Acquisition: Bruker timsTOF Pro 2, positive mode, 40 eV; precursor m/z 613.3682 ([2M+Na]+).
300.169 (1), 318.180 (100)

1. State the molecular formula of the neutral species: C15H25N3O3
2. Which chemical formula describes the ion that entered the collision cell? C30H50N6NaO6+
